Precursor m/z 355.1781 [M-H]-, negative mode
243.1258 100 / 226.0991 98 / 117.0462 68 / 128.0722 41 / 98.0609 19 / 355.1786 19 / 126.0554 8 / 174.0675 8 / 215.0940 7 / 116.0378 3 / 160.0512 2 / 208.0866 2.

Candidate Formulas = C12H30ClN6O2P (-0.7 ppm), C19H24N4O3 (+1.5 ppm), C16H31ClF2N2S (-3.0 ppm), C14H22F2N8O (-8.7 ppm); 52 CHNOPSFCl formulas within 10 ppm
Formula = C19H24N4O3
Smiles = [nH]1c(C(=O)N2CCC(C)(NC(=O)CC3CCOC3)C2)cc2cccnc12
Instrument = Bruker timsTOF Pro 2
Collision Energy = 40 eV
Ccs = 184.0
